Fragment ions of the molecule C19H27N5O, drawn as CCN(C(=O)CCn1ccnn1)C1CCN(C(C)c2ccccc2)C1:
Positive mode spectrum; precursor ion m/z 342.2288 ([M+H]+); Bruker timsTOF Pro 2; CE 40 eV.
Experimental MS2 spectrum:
> mass=70.0651; ab=141
> mass=77.0387; ab=58
> mass=79.0542; ab=57
> mass=98.0967; ab=127
> mass=103.0541; ab=51
> mass=105.0701; ab=1000
> mass=113.0713; ab=58
> mass=115.1233; ab=113
> mass=123.0923; ab=97
> mass=124.0757; ab=53
> mass=141.1027; ab=162
> mass=169.1342; ab=488
